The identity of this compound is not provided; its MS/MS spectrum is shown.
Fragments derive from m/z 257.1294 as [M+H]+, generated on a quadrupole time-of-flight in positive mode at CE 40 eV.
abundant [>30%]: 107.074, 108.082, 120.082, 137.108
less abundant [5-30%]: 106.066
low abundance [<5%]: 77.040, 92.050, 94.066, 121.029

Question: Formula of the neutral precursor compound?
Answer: C15H16N2O2
Question: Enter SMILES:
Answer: Cc1ccc(CCNC(=O)c2ccccc2O)cn1
